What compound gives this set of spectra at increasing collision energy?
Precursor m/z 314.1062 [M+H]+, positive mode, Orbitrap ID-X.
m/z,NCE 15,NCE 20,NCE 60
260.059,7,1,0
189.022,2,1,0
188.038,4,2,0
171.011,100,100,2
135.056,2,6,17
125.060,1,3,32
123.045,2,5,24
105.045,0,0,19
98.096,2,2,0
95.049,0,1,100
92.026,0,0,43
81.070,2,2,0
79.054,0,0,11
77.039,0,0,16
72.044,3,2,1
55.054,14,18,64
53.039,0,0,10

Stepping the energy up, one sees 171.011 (C7H7O3S+) lose its lead to 95.049 (C6H7O+).
Q: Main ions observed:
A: 171.011 C7H7O3S+; 125.060 C7H9O2+; 123.045 C7H7O2+; 95.049 C6H7O+; 92.026 C6H4O+; 79.054 C6H7+; 77.039 C6H5+; 55.054 C4H7+
Q: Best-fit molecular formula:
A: C14H19NO5S
Q: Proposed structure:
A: COc1ccc(S(=O)(=O)NC(=O)C(C)OCC2CC2)cc1
